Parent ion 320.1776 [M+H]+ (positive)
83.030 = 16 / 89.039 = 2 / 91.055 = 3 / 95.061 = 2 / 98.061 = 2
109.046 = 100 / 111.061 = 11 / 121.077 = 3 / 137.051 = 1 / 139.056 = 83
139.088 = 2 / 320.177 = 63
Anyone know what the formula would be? C17H22FN3O2. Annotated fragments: 139.056 C8H8FO+, 111.061 C7H8F+, 109.046 C7H6F+, 83.030 C5H4F+. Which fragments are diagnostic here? 109.046 = fluorobenzyl. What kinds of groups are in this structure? methoxy; tertiary amine; benzene ring; morpholine; pyrazole; aryl fluoride. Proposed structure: COc1ccc(F)cc1CN1CCOC(Cn2cc(C)cn2)C1. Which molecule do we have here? 4-[(5-fluoro-2-methoxyphenyl)methyl]-2-[(4-methyl-1H-pyrazol-1-yl)methyl]morpholine. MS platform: Bruker timsTOF Pro 2. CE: stepped 20/40/60 eV. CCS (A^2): 173.7.
